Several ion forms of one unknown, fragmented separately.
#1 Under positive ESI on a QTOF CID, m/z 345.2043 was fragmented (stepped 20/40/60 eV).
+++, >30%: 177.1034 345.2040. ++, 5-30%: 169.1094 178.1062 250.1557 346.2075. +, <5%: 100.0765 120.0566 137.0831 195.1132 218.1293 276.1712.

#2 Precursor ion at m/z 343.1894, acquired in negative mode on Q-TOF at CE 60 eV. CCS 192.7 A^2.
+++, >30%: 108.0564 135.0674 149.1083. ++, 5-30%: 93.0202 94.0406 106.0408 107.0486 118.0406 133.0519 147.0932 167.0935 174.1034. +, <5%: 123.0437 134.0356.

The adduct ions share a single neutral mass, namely 344.1970 from 345.2043 as [M+H]+, 344.1967 from 343.1894 as [M-H]-.
Question: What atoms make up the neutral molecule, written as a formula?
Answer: C17H24N6O2
Question: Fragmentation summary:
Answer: from the [M-H]- precursor, 167.0935 C7H11N4O-, 149.1083 C9H13N2-, 135.0674 C6H7N4-, 118.0406 C6H4N3-, 108.0564 C5H6N3-
Question: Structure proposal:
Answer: COC1CC(c2ncn[nH]2)N(C(=O)c2cc(C3CCCCC3)n[nH]2)C1
Question: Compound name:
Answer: 5-[(2S,4R)-1-(3-cyclohexyl-1H-pyrazole-5-carbonyl)-4-methoxypyrrolidin-2-yl]-1H-1,2,4-triazole
